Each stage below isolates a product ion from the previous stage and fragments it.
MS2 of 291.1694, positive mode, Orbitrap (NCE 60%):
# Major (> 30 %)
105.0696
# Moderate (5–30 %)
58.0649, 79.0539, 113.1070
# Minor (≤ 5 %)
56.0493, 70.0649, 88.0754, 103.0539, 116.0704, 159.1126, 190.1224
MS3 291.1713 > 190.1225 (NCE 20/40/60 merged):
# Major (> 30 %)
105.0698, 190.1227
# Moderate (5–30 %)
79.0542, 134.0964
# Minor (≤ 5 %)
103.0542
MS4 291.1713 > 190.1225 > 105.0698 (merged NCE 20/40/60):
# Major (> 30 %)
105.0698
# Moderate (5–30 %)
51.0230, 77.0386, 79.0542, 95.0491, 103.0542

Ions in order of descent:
C16H23N2O3+ -(C4H7NO2)-> C12H16NO+ -(C4H7NO)-> C8H9+
Ion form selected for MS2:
[M+H]+
Formula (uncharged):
C16H22N2O3
What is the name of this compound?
2-[4-(2-phenylpropanoyl)-1,4-diazepan-1-yl]acetic acid
Putative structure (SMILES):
CC(C(=O)N1CCCN(CC(=O)O)CC1)c1ccccc1
